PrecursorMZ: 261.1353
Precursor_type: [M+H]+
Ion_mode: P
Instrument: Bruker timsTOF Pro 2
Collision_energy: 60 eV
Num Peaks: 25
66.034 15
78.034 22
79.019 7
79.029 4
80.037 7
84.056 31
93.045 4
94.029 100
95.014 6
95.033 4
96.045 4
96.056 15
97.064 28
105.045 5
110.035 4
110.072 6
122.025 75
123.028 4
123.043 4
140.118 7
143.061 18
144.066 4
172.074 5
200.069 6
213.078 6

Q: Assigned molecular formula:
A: C13H16N4O2
Q: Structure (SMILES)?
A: CCCCc1cc(NC(=O)c2ccc(O)nc2)[nH]n1
Q: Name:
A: N-(3-butyl-1H-pyrazol-5-yl)-6-hydroxypyridine-3-carboxamide
